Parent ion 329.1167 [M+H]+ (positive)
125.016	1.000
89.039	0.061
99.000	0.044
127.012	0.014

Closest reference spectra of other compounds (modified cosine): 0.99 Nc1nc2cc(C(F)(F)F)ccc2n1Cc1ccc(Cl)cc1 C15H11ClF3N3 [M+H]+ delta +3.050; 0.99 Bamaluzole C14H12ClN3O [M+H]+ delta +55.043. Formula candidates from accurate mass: C10H16F4N6S (+0.3 ppm), C17H17ClN4O (+1.0 ppm), C15H16N6OS (-3.7 ppm), C10H11F3N10 (-7.9 ppm), C14H21ClN4OS (-9.3 ppm); 70 CHNOPSFCl formulas within 10 ppm. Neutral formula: C17H17ClN4O. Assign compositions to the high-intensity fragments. 125.016 C7H6Cl+, 89.039 C7H5+. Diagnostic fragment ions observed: 125.016 = chlorobenzyl. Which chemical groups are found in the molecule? tertiary amine; benzene ring; pyridine; aryl chloride. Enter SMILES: CCN(Cc1cccc(Cl)c1)Cc1nc(-c2ccccn2)no1. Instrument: Bruker timsTOF Pro 2. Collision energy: 60 eV. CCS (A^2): 247.7.
